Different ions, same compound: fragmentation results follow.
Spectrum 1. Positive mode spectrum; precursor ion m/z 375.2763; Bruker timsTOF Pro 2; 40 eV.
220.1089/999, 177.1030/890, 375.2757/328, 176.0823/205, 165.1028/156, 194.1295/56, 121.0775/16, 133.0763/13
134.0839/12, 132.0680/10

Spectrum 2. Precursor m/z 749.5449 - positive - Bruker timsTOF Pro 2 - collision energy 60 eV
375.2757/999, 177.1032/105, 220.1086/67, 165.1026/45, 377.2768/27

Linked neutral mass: 374.2690 from 375.2763 as [M+H]+, 374.2688 from 749.5449 as [2M+H]+
1. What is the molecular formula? C21H34N4O2
2. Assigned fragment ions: from the [M+H]+ precursor, 220.1089 C11H14N3O2+; 194.1295 C10H16N3O+; 177.1030 C10H13N2O+; 176.0823 C9H10N3O+; 165.1028 C9H13N2O+
3. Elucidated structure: CC1(C)CCC(C)(CNC(=O)NCc2ccc(N3CCOCC3)nc2)CC1
